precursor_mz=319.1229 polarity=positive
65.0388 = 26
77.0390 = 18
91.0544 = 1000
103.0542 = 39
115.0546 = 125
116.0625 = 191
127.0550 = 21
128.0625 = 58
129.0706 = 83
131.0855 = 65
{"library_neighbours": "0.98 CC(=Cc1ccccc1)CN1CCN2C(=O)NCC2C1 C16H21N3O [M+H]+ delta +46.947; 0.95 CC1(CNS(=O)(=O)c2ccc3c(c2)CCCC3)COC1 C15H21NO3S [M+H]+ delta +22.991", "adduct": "[M+H]+", "formula": "C15H18N4O2S", "fragments": "116.0625 C9H8+; 115.0546 C9H7+; 91.0544 C7H7+", "smiles": "c1cccc(C(NC(=O)Cn2cnnc2S(C)=O)C2CC2)c1", "instrument": "Bruker timsTOF Pro 2", "collision_energy": "60 eV", "ccs": "171.6"}
